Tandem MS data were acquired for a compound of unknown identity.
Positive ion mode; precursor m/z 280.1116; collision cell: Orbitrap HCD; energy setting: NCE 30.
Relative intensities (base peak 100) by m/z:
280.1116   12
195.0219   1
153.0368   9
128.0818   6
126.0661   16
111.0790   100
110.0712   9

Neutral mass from [M+H]+: 280.1116 - 1.0073 = 279.1043 Da.
My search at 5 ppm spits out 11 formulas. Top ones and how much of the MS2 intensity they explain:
C13H17N3O2S +0.6 ppm, 100%
C10H18FN3O3S -3.5 ppm, 99%
C8H18ClN7S +3.7 ppm, 84%
C8H12F3N7O -4.4 ppm, 93%
C10H15F2N3O4 +4.5 ppm, 94%
best_formula=C13H17N3O2S ppm_error=+0.6 rdbe=7
What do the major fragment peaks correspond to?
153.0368 C8H9OS+, loss of C5H9N3O
111.0790 C5H9N3+, loss of C8H9O2S
110.0712 C5H8N3+, loss of C8H10O2S
Substructure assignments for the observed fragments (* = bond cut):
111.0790 *Cc1nnc(C)n1C
110.0712 *Cc1nnc(C)n1C
All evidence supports C13H17N3O2S with the connectivity Cc1ccc(S(=O)(=O)Cc2nnc(C)n2C)cc1C.
